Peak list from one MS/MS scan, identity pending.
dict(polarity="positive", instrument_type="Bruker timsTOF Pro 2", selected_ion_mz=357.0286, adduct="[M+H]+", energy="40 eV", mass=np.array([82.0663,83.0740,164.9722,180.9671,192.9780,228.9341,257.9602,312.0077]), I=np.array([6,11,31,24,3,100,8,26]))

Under [M+H]+, neutral M equals 357.0286 - 1.0073 = 356.0213 Da.
161 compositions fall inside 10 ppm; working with C12H12ClF3N2O3S (+1.1 ppm; RDBE 6).
Assigned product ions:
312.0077 C11H10ClF3NO2S+, loss of formamide (or NH3 + CO) (CH3NO)
257.9602 C7H4ClF3NO2S+, loss of C5H9NO
228.9341 C6HClF3O2S+, loss of C6H12N2O
83.0740 C5H9N+, loss of C7H4ClF3NO3S
82.0663 C5H8N+, loss of C7H5ClF3NO3S
Substructures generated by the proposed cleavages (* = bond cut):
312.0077 *C1CCN(S(=O)(=O)c2c(F)cc(F)c(Cl)c2F)CC1
228.9341 *S(=O)(=O)c1c(F)cc(F)c(Cl)c1F
83.0740 *C1CCN(*)CC1
82.0663 *C1CCN(*)CC1
Identified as NC(=O)C1CCN(S(=O)(=O)c2c(F)cc(F)c(Cl)c2F)CC1 (molecular formula C12H12ClF3N2O3S).
